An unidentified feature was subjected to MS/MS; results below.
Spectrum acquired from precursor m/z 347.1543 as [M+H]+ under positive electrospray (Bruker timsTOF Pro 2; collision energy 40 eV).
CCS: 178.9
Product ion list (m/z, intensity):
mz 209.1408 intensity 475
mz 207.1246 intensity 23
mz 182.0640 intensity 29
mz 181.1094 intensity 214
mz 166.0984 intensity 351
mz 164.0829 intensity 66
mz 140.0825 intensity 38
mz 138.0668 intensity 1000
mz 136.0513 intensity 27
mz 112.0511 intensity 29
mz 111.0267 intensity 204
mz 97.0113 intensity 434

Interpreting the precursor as [M+H]+ gives M = 347.1543 - 1.0073, i.e. 346.1470 Da.
Taking C17H22N4O2S from the 69 candidates at 10 ppm (+2.0 ppm error, RDBE 9).
Peak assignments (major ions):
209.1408 C10H17N4O+, loss of C7H6OS
181.1094 C8H13N4O+, loss of C9H10OS
166.0984 C8H12N3O+, loss of C9H11NOS
138.0668 C6H8N3O+, loss of C11H15NOS
97.0113 C5H5S+, loss of C12H18N4O2
Fragment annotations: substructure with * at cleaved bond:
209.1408 *N1CCN(c2nccc(OCC)n2)CC1
181.1094 *Oc1ccnc(N2CCN(*)CC2)n1
138.0668 *N(*)c1nccc(OCC)n1
97.0113 *Cc1ccsc1
Result: 1-[4-(4-ethoxypyrimidin-2-yl)piperazin-1-yl]-3-(thiophen-3-yl)propan-1-one | C17H22N4O2S | CCOc1ccnc(N2CCN(C(=O)CCc3ccsc3)CC2)n1
